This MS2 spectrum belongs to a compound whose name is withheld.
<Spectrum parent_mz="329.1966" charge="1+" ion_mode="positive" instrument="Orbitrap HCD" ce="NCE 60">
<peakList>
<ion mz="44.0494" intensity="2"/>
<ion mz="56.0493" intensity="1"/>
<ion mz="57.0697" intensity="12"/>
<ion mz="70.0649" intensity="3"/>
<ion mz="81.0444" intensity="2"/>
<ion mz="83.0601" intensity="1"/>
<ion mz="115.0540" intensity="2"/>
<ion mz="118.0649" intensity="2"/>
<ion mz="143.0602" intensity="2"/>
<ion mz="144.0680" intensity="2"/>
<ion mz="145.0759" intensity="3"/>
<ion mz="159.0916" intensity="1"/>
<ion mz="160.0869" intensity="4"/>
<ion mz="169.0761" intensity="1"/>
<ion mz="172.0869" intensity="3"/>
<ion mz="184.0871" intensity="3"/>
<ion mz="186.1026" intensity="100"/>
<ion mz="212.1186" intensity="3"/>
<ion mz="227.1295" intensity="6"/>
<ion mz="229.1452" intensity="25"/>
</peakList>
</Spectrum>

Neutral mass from [M+H]+: 329.1966 - 1.0073 = 328.1893 Da.
17 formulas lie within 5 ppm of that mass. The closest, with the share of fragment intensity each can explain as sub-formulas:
C10H28N6O4S +0.1 ppm, 73%
C18H24N4O2 -1.8 ppm, 100%
C9H26FN8O2P -2.2 ppm, 93%
C11H21FN10O +2.9 ppm, 39%
C11H24N10S -3.9 ppm, 20%
On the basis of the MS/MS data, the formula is C18H24N4O2 (-1.8 ppm; 9 rings and double bonds).
Working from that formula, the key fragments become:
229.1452 C13H17N4+, loss of a Boc group, as isobutene + CO2 (C5H8O2)
227.1295 C13H15N4+, loss of C5H10O2
186.1026 C11H12N3+, loss of C7H13NO2
184.0871 C11H10N3+, loss of C7H15NO2
172.0869 C10H10N3+, loss of C8H15NO2
160.0869 C9H10N3+, loss of C9H15NO2
145.0759 C9H9N2+, loss of C9H16N2O2
57.0697 C4H9+, loss of C14H16N4O2; butyl cation
Fragment-to-structure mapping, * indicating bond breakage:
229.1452 *N1CCN(c2cc(-c3ccccc3)[nH]n2)CC1
227.1295 *N1CCN(c2cc(-c3ccccc3)[nH]n2)CC1
160.0869 *N(*)c1cc(-c2ccccc2)[nH]n1
145.0759 *c1cc(-c2ccccc2)[nH]n1
Correct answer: C1CN(c2cc(-c3ccccc3)[nH]n2)CCN1C(=O)OC(C)(C)C with formula C18H24N4O2
